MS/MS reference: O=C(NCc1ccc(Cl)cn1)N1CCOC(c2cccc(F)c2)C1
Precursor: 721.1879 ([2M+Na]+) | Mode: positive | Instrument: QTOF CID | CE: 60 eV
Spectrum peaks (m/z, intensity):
**MAJOR** 169.0165
**MODERATE** 129.0134, 208.0773
